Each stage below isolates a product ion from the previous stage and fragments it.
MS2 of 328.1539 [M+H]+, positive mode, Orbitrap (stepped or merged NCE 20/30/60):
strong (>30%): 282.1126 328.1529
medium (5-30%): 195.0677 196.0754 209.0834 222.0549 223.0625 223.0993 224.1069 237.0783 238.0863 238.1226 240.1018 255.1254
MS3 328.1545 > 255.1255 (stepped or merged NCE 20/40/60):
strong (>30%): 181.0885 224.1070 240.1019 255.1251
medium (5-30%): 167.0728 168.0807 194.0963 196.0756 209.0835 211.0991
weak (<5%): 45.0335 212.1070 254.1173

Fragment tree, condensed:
C19H22NO4+ -(C3H5O2)-> C16H17NO2+
Formula	C19H21NO4
Smiles	c1(C)c(C(=O)OCC)c2cc(OC)c3ccccc3c2n1CCO
Name	ethyl 1-(2-hydroxyethyl)-5-methoxy-2-methylbenzo[g]indole-3-carboxylate
